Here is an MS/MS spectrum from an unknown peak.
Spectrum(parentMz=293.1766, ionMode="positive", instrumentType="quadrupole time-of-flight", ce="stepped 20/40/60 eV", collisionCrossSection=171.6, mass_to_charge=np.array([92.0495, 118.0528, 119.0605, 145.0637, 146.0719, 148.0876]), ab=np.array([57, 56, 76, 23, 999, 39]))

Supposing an [M+H]+ ion, M works out to 293.1766 - 1.0073 = 292.1693 Da.
Filtering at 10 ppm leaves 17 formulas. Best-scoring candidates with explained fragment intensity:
C18H20N4 +1.8 ppm, 100%
C15H21FN4O -2.1 ppm, 100%
C15H24N4S -9.7 ppm, 100%
C11H25N4O3P +9.9 ppm, 83%
Result: C18H20N4 (+1.8 ppm, RDBE 11). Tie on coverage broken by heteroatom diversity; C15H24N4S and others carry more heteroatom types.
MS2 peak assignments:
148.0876 C8H10N3+, loss of C10H11N
146.0719 C8H8N3+, loss of C10H13N
92.0495 C6H6N+, loss of C12H15N3
Explained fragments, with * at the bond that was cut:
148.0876 *Cc1cnc2[nH]nc(C)c2c1
146.0719 *Cc1cnc2[nH]nc(C)c2c1
The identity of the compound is Cc1n[nH]c2ncc(CN3CCC(C)c4ccccc43)cc12, formula C18H20N4.
